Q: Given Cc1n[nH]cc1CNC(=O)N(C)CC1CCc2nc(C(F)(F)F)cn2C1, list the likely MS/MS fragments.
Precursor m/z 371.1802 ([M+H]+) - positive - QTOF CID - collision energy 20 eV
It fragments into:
Major | 277.128 [C11H16F3N4O+]; 289.127 [C12H16F3N4O+]; 351.174 [C16H21F2N6O+]; 371.180 [C16H22F3N6O+]
Moderate | 95.061 [C5H7N2+]; 331.168 [C16H20FN6O+]
Minor | 257.121 [C11H15F2N4O+]
